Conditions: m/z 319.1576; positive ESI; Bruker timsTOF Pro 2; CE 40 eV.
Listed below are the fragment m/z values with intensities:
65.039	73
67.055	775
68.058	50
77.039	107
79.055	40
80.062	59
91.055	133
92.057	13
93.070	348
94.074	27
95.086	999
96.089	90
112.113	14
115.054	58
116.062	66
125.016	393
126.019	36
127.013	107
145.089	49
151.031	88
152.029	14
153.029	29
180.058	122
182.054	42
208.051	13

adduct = [M+H]+
neutral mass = 318.1499
precursor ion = C18H24ClN2O+
fragments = 125.016 C7H6Cl+, 95.086 C7H11+, 67.055 C5H7+
diagnostic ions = 125.016 = chlorobenzyl; 77.039 = phenyl
formula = C18H23ClN2O
rdbe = 8
groups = amide, secondary amine, benzene ring, aryl chloride
smiles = O=C(CNC1(c2cccc(Cl)c2)CC1)NC(C1CC1)C1CC1
